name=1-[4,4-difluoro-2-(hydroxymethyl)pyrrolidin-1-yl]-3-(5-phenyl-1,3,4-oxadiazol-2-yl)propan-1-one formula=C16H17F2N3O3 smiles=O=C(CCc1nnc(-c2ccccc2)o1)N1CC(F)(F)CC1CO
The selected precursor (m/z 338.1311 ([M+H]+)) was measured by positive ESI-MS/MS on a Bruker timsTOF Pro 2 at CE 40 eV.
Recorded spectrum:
big peaks	130.066, 174.073 [C8H10F2NO+], 201.066
mid-size peaks	77.039 [C6H5+], 103.054, 104.049, 105.034, 120.062 [C5H8F2N+], 131.063, 147.056 [C8H7N2O+], 159.056 [C9H7N2O+], 173.072
